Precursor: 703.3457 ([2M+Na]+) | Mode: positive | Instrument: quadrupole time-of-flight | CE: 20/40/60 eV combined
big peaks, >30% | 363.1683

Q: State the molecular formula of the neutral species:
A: C20H24N2O3
Q: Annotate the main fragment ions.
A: 363.1683 C20H24N2NaO3+
